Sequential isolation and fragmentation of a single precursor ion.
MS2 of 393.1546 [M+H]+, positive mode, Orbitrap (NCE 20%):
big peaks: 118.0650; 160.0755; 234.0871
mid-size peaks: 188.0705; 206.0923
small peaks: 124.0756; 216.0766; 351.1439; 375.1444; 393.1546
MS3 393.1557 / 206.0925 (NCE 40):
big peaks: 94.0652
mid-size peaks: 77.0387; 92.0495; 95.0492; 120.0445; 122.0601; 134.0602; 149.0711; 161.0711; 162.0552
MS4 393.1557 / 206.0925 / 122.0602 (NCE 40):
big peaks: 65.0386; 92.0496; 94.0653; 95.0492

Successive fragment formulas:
C21H21N4O4+, minus C11H9NO2 gives C10H12N3O2+, minus C3H4N2O gives C7H8NO+
Proposed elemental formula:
C21H20N4O4
Write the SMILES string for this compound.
COc1ccccc1NC(=O)Cc1noc(C2Cc3ccccc3N2C(C)=O)n1
